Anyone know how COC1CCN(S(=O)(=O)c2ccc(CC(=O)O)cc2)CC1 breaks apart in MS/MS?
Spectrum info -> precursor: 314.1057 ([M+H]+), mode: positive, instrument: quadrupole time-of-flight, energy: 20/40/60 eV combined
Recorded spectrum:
strong (>30%): 77.039 [C6H5+] 79.055 [C6H7+] 82.066 [C5H8N+] 84.081 [C5H10N+] 89.039 [C7H5+] 100.076 [C5H10NO+] 135.044 [C8H7O2+] 199.007 [C8H7O4S+] 228.033 [C9H10NO4S+] 282.080 [C13H16NO4S+] 314.106 [C14H20NO5S+]
medium (5-30%): 68.050 [C4H6N+] 86.060 [C4H8NO+] 97.066 [C6H9O+] 107.049 [C7H7O+] 114.092 [C6H12NO+] 117.034 [C8H5O+]
weak (<5%): 230.031
Ion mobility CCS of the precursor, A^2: 170.0
